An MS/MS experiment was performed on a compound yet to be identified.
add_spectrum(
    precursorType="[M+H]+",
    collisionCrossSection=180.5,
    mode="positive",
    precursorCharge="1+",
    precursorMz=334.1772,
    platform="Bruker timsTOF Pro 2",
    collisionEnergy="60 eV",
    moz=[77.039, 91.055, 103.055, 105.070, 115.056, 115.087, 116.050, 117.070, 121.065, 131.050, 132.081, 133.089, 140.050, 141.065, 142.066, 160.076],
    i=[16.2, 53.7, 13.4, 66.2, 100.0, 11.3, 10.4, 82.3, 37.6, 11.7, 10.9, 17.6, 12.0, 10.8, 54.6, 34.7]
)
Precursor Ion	C17H24N3O4+
Fragments	142.066 C10H8N+; 121.065 C8H9O+; 117.070 C9H9+; 115.056 C9H7+; 105.070 C8H9+
Formula	C17H23N3O4
Smiles	C(NC(=O)N1CC(=O)N(CC)C1)C(C)(C(=O)OC)c1ccccc1
